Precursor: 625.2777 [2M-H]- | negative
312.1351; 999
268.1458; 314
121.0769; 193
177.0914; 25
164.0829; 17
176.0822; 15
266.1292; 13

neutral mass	313.1426
formula	C17H19N3O3
smiles	C(=O)(O)C(Cc1ccccc1)NC(=O)c1cc(C)nnc1CC
instrument	Bruker timsTOF Pro 2
collision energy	20/40/60 eV combined
ccs	253.3
